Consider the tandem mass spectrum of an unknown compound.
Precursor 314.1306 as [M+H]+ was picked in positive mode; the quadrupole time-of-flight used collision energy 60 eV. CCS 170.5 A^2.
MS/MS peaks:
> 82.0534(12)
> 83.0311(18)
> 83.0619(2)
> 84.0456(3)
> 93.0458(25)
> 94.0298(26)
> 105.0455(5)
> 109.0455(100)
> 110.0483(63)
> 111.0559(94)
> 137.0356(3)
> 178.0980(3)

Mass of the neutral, [M+H]+ basis: 314.1306 - 1.0073 = 313.1233 Da
Of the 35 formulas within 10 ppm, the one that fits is C17H16FN3O2 (+2.1 ppm, RDBE 11).
Peak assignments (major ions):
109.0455 C7H6F+, loss of C10H11N3O2; fluorobenzyl
82.0534 C4H6N2+, loss of C13H11FNO2
ID: c1ccc(OCCCC#N)c(NC(=O)Cc2cccc(F)c2)n1  FORMULA: C17H16FN3O2
